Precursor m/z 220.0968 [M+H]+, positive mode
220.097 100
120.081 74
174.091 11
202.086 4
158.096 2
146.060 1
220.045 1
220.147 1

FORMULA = C12H13NO3
FRAGMENTS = 202.086 C12H12NO2+, 174.091 C11H12NO+, 120.081 C8H10N+
NEUTRAL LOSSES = H2O (water) to 202.086; CH2O2 (formic acid (or H2O + CO)) to 174.091
SMILES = c1ccc(N2CC(C(=O)O)CC2=O)cc1C
INSTRUMENT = Orbitrap ID-X
COLLISION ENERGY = 20% (normalized)
